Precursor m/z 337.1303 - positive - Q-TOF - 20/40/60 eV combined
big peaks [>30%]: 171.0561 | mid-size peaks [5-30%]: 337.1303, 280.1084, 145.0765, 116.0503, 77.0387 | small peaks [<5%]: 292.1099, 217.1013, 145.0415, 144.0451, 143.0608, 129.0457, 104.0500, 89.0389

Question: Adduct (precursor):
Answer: [M+H]+
Question: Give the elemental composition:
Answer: C18H16N4O3
Question: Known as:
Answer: N-[3-(carbamoylmethoxy)phenyl]-1-phenyl-1H-pyrazole-4-carboxamide
Question: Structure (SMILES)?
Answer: NC(=O)COc1cccc(NC(=O)c2cnn(-c3ccccc3)c2)c1
